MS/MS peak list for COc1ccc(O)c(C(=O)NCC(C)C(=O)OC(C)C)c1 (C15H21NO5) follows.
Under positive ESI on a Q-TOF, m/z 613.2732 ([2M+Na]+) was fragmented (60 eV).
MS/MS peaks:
tall, >30% at m/z 169.102	173.023	276.085	318.132.
medium, 5-30% at m/z 126.053	168.099.
